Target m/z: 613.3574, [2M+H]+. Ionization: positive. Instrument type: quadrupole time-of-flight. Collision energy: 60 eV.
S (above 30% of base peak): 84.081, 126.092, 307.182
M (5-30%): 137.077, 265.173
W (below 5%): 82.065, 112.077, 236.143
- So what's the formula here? C17H23FN2O2
- State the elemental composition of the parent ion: C34H47F2N4O4+
- Fragment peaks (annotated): 126.092 C7H12NO+; 112.077 C6H10NO+; 84.081 C5H10N+
- What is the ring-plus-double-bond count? 7
- Which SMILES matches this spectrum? C(CNC(=O)C1(C)CCN(C(C)=O)C1)c1ccc(F)cc1C
- Name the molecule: 1-acetyl-N-[2-(4-fluoro-2-methylphenyl)ethyl]-3-methylpyrrolidine-3-carboxamide
